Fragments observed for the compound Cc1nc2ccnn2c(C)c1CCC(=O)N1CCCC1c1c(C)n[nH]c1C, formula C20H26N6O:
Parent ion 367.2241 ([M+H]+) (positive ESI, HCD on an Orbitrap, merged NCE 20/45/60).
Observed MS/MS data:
MAJOR (>30%): 70.0651 [C4H8N+] / 149.1074 [C9H13N2+] / 160.0870 [C9H10N3+] / 202.0976 [C11H12N3O+] / 367.2233 [C20H27N6O+] | MODERATE (5-30%): 166.1340 [C9H16N3+] / 271.1553 [C15H19N4O+] | MINOR (<5%): 108.0808 [C7H10N+]
